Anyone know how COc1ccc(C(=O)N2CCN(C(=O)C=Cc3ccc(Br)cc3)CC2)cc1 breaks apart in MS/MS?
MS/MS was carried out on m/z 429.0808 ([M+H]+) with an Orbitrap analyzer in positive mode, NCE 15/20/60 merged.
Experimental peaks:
Strong (over 30%)	135.0439 [C8H7O2+]
Medium (5 to 30%)	95.0490 [C6H7O+]; 102.0464 [C8H6+]; 125.0597; 180.9651 [C8H6Br+]; 208.9601 [C9H6BrO+]
Weak (up to 5%)	221.1290 [C12H17N2O2+]
